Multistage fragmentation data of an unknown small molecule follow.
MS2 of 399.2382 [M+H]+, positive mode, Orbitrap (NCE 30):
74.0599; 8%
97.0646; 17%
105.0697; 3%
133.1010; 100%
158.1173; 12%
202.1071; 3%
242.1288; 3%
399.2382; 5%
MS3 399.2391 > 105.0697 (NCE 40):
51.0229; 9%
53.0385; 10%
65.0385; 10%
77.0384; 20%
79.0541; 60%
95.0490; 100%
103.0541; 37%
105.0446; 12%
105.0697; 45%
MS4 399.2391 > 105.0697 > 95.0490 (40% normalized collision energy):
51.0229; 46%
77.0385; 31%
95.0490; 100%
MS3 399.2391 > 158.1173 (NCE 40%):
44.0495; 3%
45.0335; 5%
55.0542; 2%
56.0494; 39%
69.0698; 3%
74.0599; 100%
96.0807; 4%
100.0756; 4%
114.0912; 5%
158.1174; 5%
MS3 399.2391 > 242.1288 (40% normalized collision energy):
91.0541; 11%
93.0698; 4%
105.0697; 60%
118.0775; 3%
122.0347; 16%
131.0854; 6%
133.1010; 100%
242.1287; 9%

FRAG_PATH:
C22H31N4O3+ -(C14H22N4O3)-> C8H9+
C22H31N4O3+ -(C14H15N3O)-> C8H16NO2+
C22H31N4O3+ -(C8H15NO2)-> C14H16N3O+
- Molecular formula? C22H30N4O3
- Assigned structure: CC(C)c1ccc(Cn2nccc2NC(=O)N2CCOC3(CCCOC3)C2)cc1
